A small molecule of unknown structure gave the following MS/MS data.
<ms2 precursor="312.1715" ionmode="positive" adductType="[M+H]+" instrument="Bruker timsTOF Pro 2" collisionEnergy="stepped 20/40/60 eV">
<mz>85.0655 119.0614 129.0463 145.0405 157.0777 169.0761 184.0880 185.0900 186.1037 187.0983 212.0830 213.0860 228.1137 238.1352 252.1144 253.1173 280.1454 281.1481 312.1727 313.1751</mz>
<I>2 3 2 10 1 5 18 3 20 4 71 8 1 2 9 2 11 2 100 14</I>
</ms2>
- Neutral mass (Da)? 311.1634
- Formula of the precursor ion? C18H22N3O2+
- Main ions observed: 280.1454 C17H18N3O+, 252.1144 C15H14N3O+, 212.0830 C12H10N3O+, 186.1037 C11H12N3+, 184.0880 C11H10N3+, 169.0761 C11H9N2+
- Composition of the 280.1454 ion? C17H18N3O+
- Losses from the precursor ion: CH4O (methanol) to 280.1454
- What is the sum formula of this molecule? C18H21N3O2
- Unsaturation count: 10
- Notes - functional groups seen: amide, methoxy, benzene ring, pyrimidine
- Best-matching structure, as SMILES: COC1(CC(=O)Nc2ccc(-c3nccc(C)n3)cc2)CCC1
